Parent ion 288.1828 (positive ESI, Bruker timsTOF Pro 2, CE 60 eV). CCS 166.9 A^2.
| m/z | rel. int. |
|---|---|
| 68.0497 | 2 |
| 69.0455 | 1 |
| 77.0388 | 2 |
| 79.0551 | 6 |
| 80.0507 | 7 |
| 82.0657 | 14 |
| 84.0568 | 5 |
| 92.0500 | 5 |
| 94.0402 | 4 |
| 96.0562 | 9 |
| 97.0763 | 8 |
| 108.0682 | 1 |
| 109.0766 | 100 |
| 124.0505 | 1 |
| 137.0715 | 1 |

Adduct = [M+H]+
Neutral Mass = 287.1746
Fragments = 109.0766 C6H9N2+, 97.0763 C5H9N2+, 96.0562 C4H6N3+, 94.0402 C4H4N3+, 92.0500 C6H6N+, 84.0568 C3H6N3+, 80.0507 C5H6N+
Formula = C15H21N5O
Rdbe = 8
Groups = amide; pyrazole
Smiles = Cc1cc(C)n(CC(=O)Nc2ccnn2C2CCCC2)n1
